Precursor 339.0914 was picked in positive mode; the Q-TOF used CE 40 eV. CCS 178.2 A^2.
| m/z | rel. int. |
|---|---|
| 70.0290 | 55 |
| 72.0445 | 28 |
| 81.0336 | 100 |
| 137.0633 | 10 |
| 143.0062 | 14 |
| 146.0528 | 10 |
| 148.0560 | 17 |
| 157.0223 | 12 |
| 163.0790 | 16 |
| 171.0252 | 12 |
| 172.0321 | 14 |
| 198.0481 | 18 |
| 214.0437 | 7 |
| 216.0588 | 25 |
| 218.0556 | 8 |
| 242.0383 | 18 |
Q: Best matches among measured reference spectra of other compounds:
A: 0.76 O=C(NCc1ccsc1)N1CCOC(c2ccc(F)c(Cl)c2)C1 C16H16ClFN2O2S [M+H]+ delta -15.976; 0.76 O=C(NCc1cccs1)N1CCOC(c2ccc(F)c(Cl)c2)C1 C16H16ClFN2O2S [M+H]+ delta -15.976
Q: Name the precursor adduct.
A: [M+H]+
Q: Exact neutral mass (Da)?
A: 338.0833
Q: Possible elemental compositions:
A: C16H16ClFN2O3 (+2.3 ppm), C13H20Cl2F4O (+4.1 ppm), C9H13ClF2N8O2 (+6.9 ppm), C20H16FO2P (-9.1 ppm); 103 CHNOPSFCl formulas within 10 ppm
Q: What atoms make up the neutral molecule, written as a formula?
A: C16H16ClFN2O3
Q: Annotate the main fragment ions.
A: 242.0383 C11H10ClFNO2+; 216.0588 C10H12ClFNO+; 198.0481 C10H10ClFN+; 163.0790 C10H10FN+; 148.0560 C9H7FN+; 81.0336 C5H5O+; 72.0445 C3H6NO+; 70.0290 C3H4NO+
Q: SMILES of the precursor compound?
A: C1C(c2ccc(F)c(Cl)c2)OCCN1C(=O)NCc1ccco1
Q: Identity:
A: 2-(3-chloro-4-fluorophenyl)-N-[(furan-2-yl)methyl]morpholine-4-carboxamide
